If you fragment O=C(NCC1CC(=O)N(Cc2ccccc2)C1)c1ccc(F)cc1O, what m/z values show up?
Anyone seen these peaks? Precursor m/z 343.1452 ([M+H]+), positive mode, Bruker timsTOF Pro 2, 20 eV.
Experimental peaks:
Big peaks (above 30% of base peak): 205.1341 343.1457 91.0549
Mid-size peaks (5-30%): 139.0198
Small peaks (below 5%): 229.0665 325.1350
Collision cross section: 175.8
